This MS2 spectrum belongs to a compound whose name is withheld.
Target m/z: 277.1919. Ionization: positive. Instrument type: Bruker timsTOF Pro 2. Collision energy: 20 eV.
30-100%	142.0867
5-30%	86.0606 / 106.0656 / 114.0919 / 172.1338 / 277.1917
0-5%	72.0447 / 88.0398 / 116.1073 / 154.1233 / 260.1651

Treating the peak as [M+H]+ leaves a neutral of 277.1919 - 1.0073 = 276.1846 Da.
With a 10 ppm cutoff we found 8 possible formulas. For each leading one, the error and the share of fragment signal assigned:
C13H25FN2O3 -1.1 ppm, 89%
C16H24N2O2 +3.1 ppm, 100%
C9H21FN8O +8.6 ppm, 16%
C13H28N2O2S -9.1 ppm, 89%
Record: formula C16H24N2O2; mass accuracy +3.1 ppm; RDBE 6; chosen by fragment support.
My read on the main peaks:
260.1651 C16H22NO2+, loss of ammonia (H3N)
172.1338 C9H18NO2+, loss of C7H7N
142.0867 C7H12NO2+, loss of C9H13N
116.1073 C6H14NO+, loss of C10H11NO
114.0919 C6H12NO+, loss of C10H13NO
106.0656 C7H8N+, loss of C9H17NO2
88.0398 C3H6NO2+, loss of C13H19N
86.0606 C4H8NO+, loss of C12H17NO
72.0447 C3H6NO+, loss of C13H19NO
Substructures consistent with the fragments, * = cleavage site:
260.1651 *C(c1ccccc1)C(C)C(=O)N1CCOC(C)C1C
172.1338 *C(C)C(=O)N1CCOC(C)C1C
142.0867 *C(=O)N1CCOC(C)C1C
116.1073 *N1CCOC(C)C1C
Identity: 3-amino-1-(2,3-dimethylmorpholin-4-yl)-2-methyl-3-phenylpropan-1-one, C16H24N2O2, structure N1(C(=O)C(C)C(N)c2ccccc2)CCOC(C)C1C.
